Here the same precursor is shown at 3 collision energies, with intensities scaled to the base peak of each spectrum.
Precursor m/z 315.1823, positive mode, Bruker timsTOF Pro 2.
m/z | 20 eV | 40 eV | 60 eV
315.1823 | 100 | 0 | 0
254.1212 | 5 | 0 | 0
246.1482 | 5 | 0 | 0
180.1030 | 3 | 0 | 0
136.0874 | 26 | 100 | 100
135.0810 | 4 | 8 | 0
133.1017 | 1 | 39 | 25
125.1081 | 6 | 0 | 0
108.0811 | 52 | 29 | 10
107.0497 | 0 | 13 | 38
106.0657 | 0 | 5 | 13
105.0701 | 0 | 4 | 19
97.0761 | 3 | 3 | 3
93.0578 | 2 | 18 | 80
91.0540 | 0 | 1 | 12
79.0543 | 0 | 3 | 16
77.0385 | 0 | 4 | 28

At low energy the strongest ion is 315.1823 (C17H23N4O2+), but at high energy 136.0874 (C7H10N3+) outgrows it.
adduct	[M+H]+
fragments	136.0874 C7H10N3+, 108.0811 C7H10N+, 107.0497 C7H7O+, 106.0657 C7H8N+, 105.0701 C8H9+, 93.0578 C6H7N+, 91.0540 C7H7+, 79.0543 C6H7+
formula	C17H22N4O2
smiles	CCOc1ccc(CC(=O)NC2CCc3nnn(C)c3C2)cc1
